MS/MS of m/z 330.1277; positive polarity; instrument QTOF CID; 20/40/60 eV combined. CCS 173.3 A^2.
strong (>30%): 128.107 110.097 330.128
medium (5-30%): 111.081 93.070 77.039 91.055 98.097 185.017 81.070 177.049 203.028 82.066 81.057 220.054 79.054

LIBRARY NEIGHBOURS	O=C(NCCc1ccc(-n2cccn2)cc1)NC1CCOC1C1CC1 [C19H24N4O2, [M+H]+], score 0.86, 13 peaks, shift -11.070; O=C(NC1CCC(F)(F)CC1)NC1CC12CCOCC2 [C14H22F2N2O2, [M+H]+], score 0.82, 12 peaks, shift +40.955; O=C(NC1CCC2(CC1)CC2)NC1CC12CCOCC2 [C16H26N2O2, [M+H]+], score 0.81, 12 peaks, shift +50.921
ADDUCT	[M+H]+
CANDIDATE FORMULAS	C12H22F2NO5P (+0.2 ppm), C17H19N3O2S (+1.9 ppm), C14H17F6NO (-3.1 ppm); 54 CHNOPSFCl formulas within 10 ppm
FORMULA	C17H19N3O2S
DIAGNOSTIC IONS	77.039 = phenyl
SMILES	O=C(Nc1csnc1-c1ccccc1)NC1CCOC1C1CC1
